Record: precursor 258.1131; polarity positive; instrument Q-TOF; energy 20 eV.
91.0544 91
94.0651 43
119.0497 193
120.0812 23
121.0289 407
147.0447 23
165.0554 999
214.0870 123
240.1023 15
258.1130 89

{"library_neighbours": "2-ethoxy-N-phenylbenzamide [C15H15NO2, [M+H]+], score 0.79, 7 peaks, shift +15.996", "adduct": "[M+H]+", "formula": "C15H15NO3", "precursor_ion": "C15H16NO3+", "fragments": "214.0870 C13H12NO2+, 165.0554 C9H9O3+, 121.0289 C7H5O2+, 119.0497 C8H7O+, 94.0651 C6H8N+, 91.0544 C7H7+", "smiles": "c1ccc(OCCO)c(C(=O)Nc2ccccc2)c1"}
